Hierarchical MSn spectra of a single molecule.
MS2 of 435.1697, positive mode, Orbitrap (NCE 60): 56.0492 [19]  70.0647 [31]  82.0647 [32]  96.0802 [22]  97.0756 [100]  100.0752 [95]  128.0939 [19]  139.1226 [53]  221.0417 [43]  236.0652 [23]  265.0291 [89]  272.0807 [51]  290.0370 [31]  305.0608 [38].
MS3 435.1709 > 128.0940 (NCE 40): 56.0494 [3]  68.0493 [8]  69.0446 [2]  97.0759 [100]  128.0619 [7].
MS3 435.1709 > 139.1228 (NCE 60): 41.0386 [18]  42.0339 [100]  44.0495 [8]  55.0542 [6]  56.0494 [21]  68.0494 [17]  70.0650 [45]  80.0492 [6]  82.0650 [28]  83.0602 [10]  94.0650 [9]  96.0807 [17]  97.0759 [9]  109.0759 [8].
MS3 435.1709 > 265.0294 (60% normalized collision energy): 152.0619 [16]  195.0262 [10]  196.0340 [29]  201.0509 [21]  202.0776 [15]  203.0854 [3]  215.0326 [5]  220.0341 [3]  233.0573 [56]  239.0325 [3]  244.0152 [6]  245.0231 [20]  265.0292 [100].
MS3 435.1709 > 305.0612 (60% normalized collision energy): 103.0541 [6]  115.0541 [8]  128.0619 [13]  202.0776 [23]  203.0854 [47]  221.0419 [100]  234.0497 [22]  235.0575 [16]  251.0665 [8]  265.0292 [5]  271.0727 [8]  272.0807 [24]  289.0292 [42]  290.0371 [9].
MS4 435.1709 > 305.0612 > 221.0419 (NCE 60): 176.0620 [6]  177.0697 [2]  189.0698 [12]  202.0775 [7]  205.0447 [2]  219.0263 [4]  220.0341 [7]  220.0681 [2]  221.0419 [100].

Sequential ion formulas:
C23H26F3N2OS+ -(C17H14F3S)-> C6H12N2O+
C23H26F3N2OS+ -(C15H11F3OS)-> C8H15N2+
C23H26F3N2OS+ -(C9H18N2O)-> C14H8F3S+
C23H26F3N2OS+ -(C6H14N2O)-> C17H12F3S+ -(C2H3F3)-> C15H9S+
Adduct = [M+H]+
Formula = C23H25F3N2OS
Smiles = OCCN1CCN(CCC=C2c3ccccc3Sc3ccc(C(F)(F)F)cc32)CC1
Name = Flupenthixol
